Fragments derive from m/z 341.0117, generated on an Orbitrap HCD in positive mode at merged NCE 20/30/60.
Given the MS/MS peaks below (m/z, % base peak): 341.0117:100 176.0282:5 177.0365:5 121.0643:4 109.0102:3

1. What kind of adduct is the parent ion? [M+Na]+
2. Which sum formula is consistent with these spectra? C15H11ClN2O2S
3. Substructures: amide, benzene ring, furan, thiophene, aryl chloride
4. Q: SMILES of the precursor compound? c1cccc2sc(C(=O)NN=C(C)c3ccco3)c(Cl)c12
